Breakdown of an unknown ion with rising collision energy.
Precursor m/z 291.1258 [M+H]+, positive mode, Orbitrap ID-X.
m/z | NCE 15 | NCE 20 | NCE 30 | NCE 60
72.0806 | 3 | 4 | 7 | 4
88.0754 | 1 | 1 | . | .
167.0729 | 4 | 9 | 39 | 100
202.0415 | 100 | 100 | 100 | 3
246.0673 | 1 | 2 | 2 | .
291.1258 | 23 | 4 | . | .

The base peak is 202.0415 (C12H9ClN+) when the collision energy is low and 167.0729 (C12H9N+) when it is high.
Neutral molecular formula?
C16H19ClN2O
Compound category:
Benzenoids > Benzene and substituted derivatives > Benzylethers
What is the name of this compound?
carbinoxamine
SMILES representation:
CN(C)CCOC(c1ccc(Cl)cc1)c1ccccn1
